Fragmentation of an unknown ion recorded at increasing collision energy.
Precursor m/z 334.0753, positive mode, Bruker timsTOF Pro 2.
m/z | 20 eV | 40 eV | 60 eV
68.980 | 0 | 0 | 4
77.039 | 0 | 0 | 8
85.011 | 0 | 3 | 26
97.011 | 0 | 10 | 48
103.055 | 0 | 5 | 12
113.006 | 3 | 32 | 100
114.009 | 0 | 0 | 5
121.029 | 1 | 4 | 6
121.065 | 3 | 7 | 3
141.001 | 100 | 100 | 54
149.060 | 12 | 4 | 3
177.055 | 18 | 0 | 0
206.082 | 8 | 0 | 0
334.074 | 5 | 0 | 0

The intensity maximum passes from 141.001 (C6H5O2S+) at low energy to 113.006 (C5H5OS+) at high energy.
What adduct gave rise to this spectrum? [M+H]+. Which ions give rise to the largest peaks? 177.055 C10H9O3+, 149.060 C9H9O2+, 141.001 C6H5O2S+, 113.006 C5H5OS+, 103.055 C8H7+, 97.011 C5H5S+, 85.011 C4H5S+. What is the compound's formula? C16H15NO5S. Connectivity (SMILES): CC1Oc2ccccc2OC1C(=O)NCc1ccc(C(=O)O)s1.
